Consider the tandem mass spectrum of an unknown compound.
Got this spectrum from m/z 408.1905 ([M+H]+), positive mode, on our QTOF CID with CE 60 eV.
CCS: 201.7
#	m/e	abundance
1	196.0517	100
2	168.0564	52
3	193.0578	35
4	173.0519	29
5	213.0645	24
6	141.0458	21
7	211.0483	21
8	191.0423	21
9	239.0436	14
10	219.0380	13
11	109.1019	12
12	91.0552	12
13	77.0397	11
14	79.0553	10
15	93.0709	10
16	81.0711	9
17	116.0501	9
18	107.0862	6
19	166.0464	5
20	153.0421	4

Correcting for [M+H]+, the parent compound comes out at 408.1905 - 1.0073 = 407.1832 Da.
Of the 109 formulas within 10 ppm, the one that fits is C21H24F3N3O2 (+2.9 ppm, RDBE 10).
What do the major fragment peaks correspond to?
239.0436 C11H6F3N2O+, loss of C10H19NO
213.0645 C10H8F3N2+, loss of C11H17NO2
211.0483 C10H6F3N2+, loss of C11H19NO2
109.1019 C8H13+, loss of C13H12F3N3O2
81.0711 C6H9+, loss of C15H16F3N3O2
Interpreted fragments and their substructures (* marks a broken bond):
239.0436 *C(=O)c1cccc(-n2nccc2C(F)(F)F)c1
213.0645 *c1cccc(-n2nccc2C(F)(F)F)c1
211.0483 *c1cccc(-n2nccc2C(F)(F)F)c1
Match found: C21H24F3N3O2 / O=C(NC1CCC2(CCOCC2)CC1)c1cccc(-n2nccc2C(F)(F)F)c1
